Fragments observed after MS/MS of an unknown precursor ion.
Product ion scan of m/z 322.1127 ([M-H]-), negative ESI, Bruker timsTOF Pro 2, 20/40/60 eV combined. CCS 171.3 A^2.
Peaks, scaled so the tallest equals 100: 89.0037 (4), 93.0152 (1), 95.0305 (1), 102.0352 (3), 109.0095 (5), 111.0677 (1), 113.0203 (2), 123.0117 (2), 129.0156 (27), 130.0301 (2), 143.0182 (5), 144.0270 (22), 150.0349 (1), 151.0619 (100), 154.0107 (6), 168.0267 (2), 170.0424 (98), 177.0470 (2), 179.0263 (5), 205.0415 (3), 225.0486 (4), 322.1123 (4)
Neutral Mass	323.1194
Precursor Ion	C14H14F2N5O2-
Fragments	170.0424 C8H6F2NO-, 154.0107 C7H2F2NO-, 151.0619 C6H7N4O-, 144.0270 C6H4F2NO-, 129.0156 C6H3F2O-, 109.0095 C6H2FO-, 89.0037 C6HO-
Formula	C14H15F2N5O2
Groups	amide; benzene ring; aryl fluoride
Smiles	CC(C)c1nnnn1CC(=O)N1CCOc2c(F)ccc(F)c21
